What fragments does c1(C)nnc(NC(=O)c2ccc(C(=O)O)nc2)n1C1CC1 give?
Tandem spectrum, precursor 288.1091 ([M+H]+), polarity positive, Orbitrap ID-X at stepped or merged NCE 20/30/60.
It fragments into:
41.038 148 C3H5+
78.033 480 C5H4N+
96.044 112 C5H6NO+
106.029 348 C6H4NO+
165.077 317 C7H9N4O+
226.109 79 C12H12N5+
242.104 999 C12H12N5O+
244.119 762 C12H14N5O+
260.114 500 C12H14N5O2+
288.109 717 C13H14N5O3+
